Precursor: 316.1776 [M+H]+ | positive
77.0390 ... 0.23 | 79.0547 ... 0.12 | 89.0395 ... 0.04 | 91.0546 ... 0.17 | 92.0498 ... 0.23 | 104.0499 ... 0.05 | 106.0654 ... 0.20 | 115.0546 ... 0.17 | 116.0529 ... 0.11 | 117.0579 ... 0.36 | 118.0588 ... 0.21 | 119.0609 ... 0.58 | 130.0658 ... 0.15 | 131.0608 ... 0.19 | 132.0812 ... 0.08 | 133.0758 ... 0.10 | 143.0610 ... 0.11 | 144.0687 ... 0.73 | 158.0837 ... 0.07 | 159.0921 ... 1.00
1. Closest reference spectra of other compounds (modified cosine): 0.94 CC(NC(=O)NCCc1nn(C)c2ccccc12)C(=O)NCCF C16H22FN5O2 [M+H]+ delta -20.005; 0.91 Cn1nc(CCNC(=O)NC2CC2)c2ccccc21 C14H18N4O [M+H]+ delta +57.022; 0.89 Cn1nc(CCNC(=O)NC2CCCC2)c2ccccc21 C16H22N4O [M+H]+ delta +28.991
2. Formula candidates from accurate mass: C13H22FN5O3 (-1.1 ppm), C16H21N5O2 (+2.5 ppm), C14H26N3O3P (-2.7 ppm), C15H25NO6 (+6.8 ppm); 23 CHNOPSFCl formulas within 10 ppm
3. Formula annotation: C16H21N5O2
4. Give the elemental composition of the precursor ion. C16H22N5O2+
5. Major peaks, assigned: 159.0921 C10H11N2+; 144.0687 C9H8N2+; 119.0609 C7H7N2+
6. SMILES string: c1ccc2c(CCNC(=O)N3CC(=O)N(CC)C3)nn(C)c2c1
7. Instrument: Bruker timsTOF Pro 2
8. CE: 60 eV
9. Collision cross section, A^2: 179.8
